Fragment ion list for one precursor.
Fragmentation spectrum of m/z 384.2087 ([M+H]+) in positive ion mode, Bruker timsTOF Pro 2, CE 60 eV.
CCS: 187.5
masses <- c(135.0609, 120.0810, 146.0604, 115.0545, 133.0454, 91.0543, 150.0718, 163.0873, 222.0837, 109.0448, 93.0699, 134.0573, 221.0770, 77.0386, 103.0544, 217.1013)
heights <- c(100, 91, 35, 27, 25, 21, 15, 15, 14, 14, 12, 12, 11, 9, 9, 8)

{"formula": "C22H26FN3O2", "smiles": "O=C(NCc1cccc(CN2CCOCC2)c1)NC1CCc2c(F)cccc21"}
